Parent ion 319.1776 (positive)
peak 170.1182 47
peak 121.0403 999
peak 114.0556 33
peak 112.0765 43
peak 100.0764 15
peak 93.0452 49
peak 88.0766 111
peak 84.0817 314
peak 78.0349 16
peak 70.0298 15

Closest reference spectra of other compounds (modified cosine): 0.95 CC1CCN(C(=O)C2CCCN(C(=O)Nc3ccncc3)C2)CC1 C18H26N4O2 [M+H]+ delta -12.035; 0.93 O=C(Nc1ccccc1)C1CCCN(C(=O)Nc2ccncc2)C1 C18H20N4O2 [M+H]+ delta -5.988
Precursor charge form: [M+H]+
Give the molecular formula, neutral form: C16H22N4O3
Which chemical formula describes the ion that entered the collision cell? C16H23N4O3+
Hallmark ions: 84.0817 = tetrahydropyridinium (piperidine type)
Translate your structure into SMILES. O=C(Nc1ccncc1)N1CCCC(C(=O)N2CCOCC2)C1
Instrument: Bruker timsTOF Pro 2
Which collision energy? 60 eV
CCS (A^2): 178.4
